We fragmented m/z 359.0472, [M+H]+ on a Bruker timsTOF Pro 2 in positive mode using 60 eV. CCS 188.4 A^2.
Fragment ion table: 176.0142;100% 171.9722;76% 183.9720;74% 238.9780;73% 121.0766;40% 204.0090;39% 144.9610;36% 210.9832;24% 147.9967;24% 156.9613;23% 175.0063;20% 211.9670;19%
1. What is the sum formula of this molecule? C17H12Cl2N4O
2. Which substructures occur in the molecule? amide, benzene ring, pyridine, pyrazole, aryl chloride
3. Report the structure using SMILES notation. O=C(c1cnn(-c2ccc(Cl)cc2Cl)c1)N1CCc2cnccc21
